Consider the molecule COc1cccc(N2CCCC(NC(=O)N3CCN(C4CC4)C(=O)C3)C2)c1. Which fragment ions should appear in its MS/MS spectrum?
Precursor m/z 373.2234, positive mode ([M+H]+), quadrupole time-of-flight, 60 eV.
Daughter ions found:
intense: m/z 107.0497 [C7H7O+]	134.0606 [C8H8NO+]	147.1044 [C10H13N+]	160.0764 [C10H10NO+]	162.0917 [C10H12NO+]	175.1000 [C9H11N4+]	188.1076 [C12H14NO+]	190.1234 [C12H16NO+]
Collision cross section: 198.7
